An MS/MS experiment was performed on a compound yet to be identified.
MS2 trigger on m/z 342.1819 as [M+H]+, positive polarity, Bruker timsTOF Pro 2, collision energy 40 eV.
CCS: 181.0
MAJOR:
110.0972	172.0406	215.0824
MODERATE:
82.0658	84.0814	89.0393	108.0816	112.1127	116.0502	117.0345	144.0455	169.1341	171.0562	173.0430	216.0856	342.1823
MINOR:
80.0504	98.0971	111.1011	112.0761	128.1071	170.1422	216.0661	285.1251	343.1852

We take [M+H]+, so the intact neutral weighs 342.1819 - 1.0073 = 341.1746 Da.
How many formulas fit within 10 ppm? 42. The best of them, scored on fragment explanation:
C12H23N9OS 0.0 ppm, 91%
C19H23N3O3 +2.0 ppm, 94%
C14H24ClN7O +4.5 ppm, 83%
The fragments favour C19H23N3O3 (+2.0 ppm; RDBE 10).
MS2 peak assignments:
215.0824 C12H11N2O2+, loss of C7H13NO
172.0406 C10H6NO2+, loss of C9H18N2O
171.0562 C10H7N2O+, loss of C9H17NO2
144.0455 C9H6NO+, loss of C10H18N2O2
116.0502 C8H6N+, loss of C11H18N2O3
112.1127 C7H14N+, loss of C12H10N2O3
110.0972 C7H12N+, loss of C12H12N2O3
108.0816 C7H10N+, loss of C12H14N2O3
82.0658 C5H8N+, loss of C14H16N2O3
The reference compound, C12CN(CC)CCC1OCCN2C(=O)c1ocnc1-c1ccccc1, has the formula C19H23N3O3.
The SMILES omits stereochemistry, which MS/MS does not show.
